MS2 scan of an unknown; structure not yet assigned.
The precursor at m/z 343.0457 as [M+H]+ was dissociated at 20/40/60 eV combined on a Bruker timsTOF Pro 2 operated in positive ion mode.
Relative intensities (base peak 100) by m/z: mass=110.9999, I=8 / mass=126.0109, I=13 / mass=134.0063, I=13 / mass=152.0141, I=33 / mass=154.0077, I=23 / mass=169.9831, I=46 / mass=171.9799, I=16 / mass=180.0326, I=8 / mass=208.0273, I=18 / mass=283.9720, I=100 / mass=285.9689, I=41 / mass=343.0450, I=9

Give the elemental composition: C13H15ClN4OS2
Please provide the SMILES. CC(C)NC(=O)CSc1nnc(Nc2ccccc2Cl)s1
